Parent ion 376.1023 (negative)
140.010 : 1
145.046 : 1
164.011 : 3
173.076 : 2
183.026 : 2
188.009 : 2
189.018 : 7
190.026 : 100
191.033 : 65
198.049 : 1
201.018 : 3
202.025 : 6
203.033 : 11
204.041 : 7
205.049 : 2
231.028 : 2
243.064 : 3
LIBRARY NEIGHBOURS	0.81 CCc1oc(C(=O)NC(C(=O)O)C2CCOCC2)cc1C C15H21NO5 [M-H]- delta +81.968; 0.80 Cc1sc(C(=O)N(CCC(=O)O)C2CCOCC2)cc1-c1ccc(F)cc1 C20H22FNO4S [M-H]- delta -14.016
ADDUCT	[M-H]-
NEUTRAL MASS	377.1097
FORMULA	C19H20FNO4S
RDBE	10
GROUPS	carboxylic acid, amide, benzene ring, thiophene, aryl fluoride
SMILES	Cc1cc(C(=O)N(CC(=O)O)C2CCOCC2)sc1-c1ccc(F)cc1
NAME	2-{1-[5-(4-fluorophenyl)-4-methylthiophen-2-yl]-N-(oxan-4-yl)formamido}acetic acid
INSTRUMENT	Bruker timsTOF Pro 2
COLLISION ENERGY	60 eV
CCS	197.5
